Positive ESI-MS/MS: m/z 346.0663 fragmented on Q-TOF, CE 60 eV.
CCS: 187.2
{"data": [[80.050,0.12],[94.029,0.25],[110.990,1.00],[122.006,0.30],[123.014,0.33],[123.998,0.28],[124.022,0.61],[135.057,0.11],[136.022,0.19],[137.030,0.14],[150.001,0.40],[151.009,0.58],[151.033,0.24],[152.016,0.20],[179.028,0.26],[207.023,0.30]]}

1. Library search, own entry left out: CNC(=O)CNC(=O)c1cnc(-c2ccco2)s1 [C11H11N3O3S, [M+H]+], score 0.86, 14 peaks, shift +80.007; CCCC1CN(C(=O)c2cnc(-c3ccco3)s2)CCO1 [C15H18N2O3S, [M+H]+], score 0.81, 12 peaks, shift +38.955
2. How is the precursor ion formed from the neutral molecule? [M+H]+
3. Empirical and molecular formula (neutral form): C16H12FN3O3S
4. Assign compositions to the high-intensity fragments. 151.009 C7H5NOS+, 150.001 C7H4NOS+, 124.022 C6H6NS+, 123.014 C6H5NS+, 122.006 C6H4NS+
5. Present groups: amide; benzene ring; furan; thiazole; aryl fluoride
6. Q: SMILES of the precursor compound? O=C(CNC(=O)c1cnc(-c2ccco2)s1)Nc1ccc(F)cc1
